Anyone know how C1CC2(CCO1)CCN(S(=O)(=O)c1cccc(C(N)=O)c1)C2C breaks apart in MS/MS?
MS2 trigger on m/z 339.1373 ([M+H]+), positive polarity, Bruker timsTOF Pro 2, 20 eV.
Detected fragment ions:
93.070  15 [C7H9+], 95.086  29 [C7H11+], 109.102  22 [C8H13+], 121.102  23 [C9H13+], 139.112  12 [C9H15O+], 184.006  19 [C7H6NO3S+], 201.033  19 [C7H9N2O3S+], 213.033  100, 309.127  10 [C15H21N2O3S+], 321.127  10 [C16H21N2O3S+], 322.113  10 [C16H20NO4S+], 339.137  30 [C16H23N2O4S+]
